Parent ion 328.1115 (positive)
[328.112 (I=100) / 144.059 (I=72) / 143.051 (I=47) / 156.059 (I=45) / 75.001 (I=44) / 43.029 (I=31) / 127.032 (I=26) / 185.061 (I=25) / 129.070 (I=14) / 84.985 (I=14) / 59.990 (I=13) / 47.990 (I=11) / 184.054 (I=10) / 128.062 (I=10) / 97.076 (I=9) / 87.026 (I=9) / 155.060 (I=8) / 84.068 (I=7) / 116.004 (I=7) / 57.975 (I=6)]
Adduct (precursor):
[M+H]+
Give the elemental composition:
C17H17N3O2S
Neutral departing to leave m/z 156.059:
C11H8O2
Resolved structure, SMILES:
CC(C)c1nnc(NC(=O)COc2ccc3ccccc3c2)s1
Instrument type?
Orbitrap ID-X, MSn scans merged into one pseudo-MS2
CE:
merged NCE 20/30/40/60
